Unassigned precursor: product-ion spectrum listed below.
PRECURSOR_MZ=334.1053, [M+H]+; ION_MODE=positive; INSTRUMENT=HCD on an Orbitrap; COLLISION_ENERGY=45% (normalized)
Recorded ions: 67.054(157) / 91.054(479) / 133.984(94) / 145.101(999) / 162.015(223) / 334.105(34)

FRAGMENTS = 162.015 C4H8N3S2+; 145.101 C11H13+; 91.054 C7H7+
FORMULA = C16H19N3OS2
RDBE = 9
SMILES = CCSc1nnc(NC(=O)C2(c3ccccc3)CCCC2)s1
